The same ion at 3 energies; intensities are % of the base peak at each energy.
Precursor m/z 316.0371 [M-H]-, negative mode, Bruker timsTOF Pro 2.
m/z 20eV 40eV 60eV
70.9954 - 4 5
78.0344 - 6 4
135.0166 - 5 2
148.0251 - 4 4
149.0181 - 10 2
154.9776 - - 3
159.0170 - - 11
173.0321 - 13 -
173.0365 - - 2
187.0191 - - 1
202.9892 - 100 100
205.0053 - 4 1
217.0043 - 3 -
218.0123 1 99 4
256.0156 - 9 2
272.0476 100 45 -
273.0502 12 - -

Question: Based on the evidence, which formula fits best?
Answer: C12H10F3N3O2S
Question: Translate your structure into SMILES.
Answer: c1(C(F)(F)F)cc(C=Cc2nc(C(=O)O)c(C)s2)n(C)n1
